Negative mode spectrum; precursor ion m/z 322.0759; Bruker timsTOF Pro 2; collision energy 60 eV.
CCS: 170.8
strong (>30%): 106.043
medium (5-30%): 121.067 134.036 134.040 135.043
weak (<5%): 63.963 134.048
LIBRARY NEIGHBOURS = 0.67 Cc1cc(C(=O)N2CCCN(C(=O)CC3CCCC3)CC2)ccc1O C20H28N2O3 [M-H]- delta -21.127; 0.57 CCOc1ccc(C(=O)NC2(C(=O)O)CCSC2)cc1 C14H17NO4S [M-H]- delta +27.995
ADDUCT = [M-H]-
FORMULA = C15H17NO5S
SMILES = COc1cc(S(=O)(=O)Nc2ccccc2O)c(OC)cc1C
